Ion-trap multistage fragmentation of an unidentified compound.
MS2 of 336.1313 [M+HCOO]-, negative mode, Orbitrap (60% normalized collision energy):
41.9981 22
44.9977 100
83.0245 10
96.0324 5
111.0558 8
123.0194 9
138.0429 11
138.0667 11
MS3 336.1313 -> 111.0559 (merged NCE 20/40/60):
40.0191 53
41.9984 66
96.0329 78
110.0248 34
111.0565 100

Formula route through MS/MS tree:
C14H18N5O5- -(C9H11N3O4)-> C5H7N2O-
Question: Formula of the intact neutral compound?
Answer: C13H17N5O3
Question: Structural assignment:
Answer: Cc1noc(C)c1NC(=O)Cn1nc2n(c1=O)CCCC2
